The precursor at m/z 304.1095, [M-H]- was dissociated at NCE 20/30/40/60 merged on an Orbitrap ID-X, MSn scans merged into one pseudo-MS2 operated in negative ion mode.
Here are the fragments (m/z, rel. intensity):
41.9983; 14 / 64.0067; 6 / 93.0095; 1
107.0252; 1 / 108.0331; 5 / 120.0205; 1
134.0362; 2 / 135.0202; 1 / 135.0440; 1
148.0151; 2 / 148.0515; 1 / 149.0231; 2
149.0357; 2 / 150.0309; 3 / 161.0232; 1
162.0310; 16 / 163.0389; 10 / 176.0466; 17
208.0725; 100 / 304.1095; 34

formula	C15H16FN3O3
smiles	COCCN1CC2=C(C1=O)C(c1ccccc1F)NC(=O)N2
